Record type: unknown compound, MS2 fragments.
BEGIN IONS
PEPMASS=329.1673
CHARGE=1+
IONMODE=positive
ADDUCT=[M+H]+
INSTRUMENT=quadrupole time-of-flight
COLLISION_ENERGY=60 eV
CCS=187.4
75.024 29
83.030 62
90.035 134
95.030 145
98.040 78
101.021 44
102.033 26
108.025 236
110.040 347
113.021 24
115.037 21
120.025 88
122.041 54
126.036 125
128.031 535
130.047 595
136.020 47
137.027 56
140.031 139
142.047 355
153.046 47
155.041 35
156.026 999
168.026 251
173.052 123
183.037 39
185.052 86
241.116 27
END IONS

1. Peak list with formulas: 156.026 C7H4F2NO+; 130.047 C6H6F2N+; 128.031 C6H4F2N+
2. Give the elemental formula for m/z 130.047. C6H6F2N+
3. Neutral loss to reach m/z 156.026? C9H19NO2
4. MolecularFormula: C16H22F2N2O3
5. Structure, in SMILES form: CC(C)OCC(=O)Nc1c(F)cc(C(=O)NCC(C)C)cc1F
